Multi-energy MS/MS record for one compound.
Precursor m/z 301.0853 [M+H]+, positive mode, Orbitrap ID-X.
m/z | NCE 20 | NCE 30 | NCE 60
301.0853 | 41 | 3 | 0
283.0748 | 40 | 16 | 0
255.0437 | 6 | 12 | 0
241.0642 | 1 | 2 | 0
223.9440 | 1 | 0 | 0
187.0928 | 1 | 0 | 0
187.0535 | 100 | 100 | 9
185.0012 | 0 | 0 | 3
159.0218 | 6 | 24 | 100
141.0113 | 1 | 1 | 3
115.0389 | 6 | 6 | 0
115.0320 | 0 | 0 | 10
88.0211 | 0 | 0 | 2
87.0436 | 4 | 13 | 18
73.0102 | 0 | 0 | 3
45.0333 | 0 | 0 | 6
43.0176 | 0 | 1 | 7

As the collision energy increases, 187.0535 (C7H11N2O2S+) gives way to 159.0218 (C5H7N2O2S+) as the dominant ion.
FRAGMENTS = 283.0748 C12H15N2O4S+, 255.0437 C10H11N2O4S+, 187.0535 C7H11N2O2S+, 159.0218 C5H7N2O2S+, 87.0436 C4H7O2+
FORMULA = C12H16N2O5S
SMILES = CCOC(=O)c1sc(NC(=O)CCCC(=O)O)nc1C
